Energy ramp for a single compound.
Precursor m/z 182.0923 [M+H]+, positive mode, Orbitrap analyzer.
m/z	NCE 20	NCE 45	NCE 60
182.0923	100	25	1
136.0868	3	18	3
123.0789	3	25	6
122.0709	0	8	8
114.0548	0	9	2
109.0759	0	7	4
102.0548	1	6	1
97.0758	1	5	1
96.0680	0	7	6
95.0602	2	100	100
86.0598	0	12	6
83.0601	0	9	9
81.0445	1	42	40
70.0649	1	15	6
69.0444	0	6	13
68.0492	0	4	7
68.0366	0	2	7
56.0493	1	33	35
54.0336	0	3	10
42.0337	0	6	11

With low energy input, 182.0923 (C8H12N3O2+) is the prominent product ion; with high energy input, 95.0602 (C5H7N2+) is.
1. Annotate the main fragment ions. 136.0868 C7H10N3+; 123.0789 C6H9N3+; 95.0602 C5H7N2+; 86.0598 C4H8NO+; 81.0445 C4H5N2+; 70.0649 C4H8N+; 69.0444 C3H5N2+; 56.0493 C3H6N+
2. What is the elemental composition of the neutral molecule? C8H11N3O2
3. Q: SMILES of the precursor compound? O=C(O)CN1CCn2ccnc2C1
